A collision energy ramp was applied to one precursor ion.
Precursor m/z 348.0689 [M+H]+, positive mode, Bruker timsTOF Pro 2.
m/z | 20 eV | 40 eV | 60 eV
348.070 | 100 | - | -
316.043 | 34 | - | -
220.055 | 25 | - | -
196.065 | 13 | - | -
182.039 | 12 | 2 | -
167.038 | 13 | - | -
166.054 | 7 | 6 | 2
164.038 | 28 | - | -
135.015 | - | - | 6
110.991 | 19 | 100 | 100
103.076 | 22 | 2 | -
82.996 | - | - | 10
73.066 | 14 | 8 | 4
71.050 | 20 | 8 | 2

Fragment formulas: 316.043 C11H14N3O4S2+, 196.065 C6H14NO4S+, 182.039 C7H8N3OS+, 167.038 C5H11O4S+, 164.038 C5H10NO3S+, 103.076 C5H11O2+, 82.996 C4H3S+, 73.066 C4H9O+
Identify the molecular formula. C12H17N3O5S2
Which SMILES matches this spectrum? COCC(COC)S(=O)(=O)NCc1noc(-c2cccs2)n1
